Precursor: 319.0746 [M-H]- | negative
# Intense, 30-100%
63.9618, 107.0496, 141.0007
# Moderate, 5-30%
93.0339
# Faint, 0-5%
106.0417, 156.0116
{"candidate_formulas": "C15H13FN2O5 (+3.2 ppm), C15H16N2O4S (-3.8 ppm), C11H18ClN4O3P (+4.3 ppm); 37 CHNOPSFCl formulas within 5 ppm", "formula": "C15H16N2O4S", "fragments": "141.0007 C6H5O2S-; 107.0496 C7H7O-; 93.0339 C6H5O-; 63.9618 O2S-", "groups": "amide; sulfonamide; benzene ring", "smiles": "Cc1ccccc1OCC(=O)NNS(=O)(=O)c1ccccc1", "name": "2-(2-methylphenoxy)-N'-(phenylsulfonyl)acetohydrazide", "instrument": "Orbitrap ID-X", "collision_energy": "60% (normalized)"}
